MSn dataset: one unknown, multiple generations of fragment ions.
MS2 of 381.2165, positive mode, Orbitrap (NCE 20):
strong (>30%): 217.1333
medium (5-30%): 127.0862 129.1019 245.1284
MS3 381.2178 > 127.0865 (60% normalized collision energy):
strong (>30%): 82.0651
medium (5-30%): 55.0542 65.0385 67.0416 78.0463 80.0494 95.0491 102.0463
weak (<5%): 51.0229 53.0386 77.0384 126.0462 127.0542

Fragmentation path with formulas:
C23H29N2O3+ -(C17H18O2)-> C6H11N2O+
Adduct	[M+H]+
Formula	C23H28N2O3
Smiles	CC(C)c1cccc(OC(C(=O)N2CCC(C(N)=O)CC2)c2ccccc2)c1
